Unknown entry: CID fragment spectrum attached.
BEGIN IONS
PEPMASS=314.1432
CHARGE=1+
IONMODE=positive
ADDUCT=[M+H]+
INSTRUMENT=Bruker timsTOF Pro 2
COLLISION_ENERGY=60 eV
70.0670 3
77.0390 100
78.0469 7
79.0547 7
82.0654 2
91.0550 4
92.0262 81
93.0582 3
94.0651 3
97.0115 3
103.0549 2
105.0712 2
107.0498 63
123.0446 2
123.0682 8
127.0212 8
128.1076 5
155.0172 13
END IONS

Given [M+H]+, one obtains M = 314.1432 - 1.0073 = 313.1359 Da.
31 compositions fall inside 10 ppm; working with C15H23NO4S (+3.7 ppm; RDBE 5).
Explaining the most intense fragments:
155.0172 C7H7O2S+, loss of C8H17NO2
127.0212 C6H7OS+, loss of C9H17NO3
107.0498 C7H7O+, loss of C8H17NO3S
92.0262 C6H4O+, loss of C9H20NO3S
77.0390 C6H5+, loss of C9H19NO4S; phenyl
The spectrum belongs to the C15H23NO4S compound COc1cccc(S(=O)(=O)CCN2CCOCC2(C)C)c1.
